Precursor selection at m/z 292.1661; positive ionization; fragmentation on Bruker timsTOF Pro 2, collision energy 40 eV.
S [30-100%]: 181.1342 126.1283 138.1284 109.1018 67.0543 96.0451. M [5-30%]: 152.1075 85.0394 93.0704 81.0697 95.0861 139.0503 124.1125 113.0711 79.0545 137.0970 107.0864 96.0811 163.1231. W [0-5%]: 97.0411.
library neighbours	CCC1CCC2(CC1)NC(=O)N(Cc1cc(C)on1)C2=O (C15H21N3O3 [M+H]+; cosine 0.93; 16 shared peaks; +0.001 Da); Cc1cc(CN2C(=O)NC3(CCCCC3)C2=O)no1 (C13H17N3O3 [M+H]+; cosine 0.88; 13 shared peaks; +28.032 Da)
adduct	[M+H]+
candidate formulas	C8H21N9OS (-0.5 ppm), C15H21N3O3 (+1.8 ppm), C13H23F2N3S (+2.6 ppm), C13H18FN7 (-6.7 ppm); 14 CHNOPSFCl formulas within 10 ppm
formula	C15H21N3O3
precursor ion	C15H22N3O3+
fragments	181.1342 C10H17N2O+, 152.1075 C9H14NO+, 138.1284 C9H16N+, 126.1283 C8H16N+, 109.1018 C8H13+, 96.0451 C5H6NO+, 85.0394 C3H5N2O+, 67.0543 C5H7+
smiles	Cc1cc(CN2C(=O)NC3(CCCCCCC3)C2=O)no1
